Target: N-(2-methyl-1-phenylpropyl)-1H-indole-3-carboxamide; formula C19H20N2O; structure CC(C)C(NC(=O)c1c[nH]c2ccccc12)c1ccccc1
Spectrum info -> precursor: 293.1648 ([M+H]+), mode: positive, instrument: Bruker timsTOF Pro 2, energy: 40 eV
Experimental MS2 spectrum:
mz,intensity
91.0544,100
105.0699,7
118.0654,18
144.0447,13
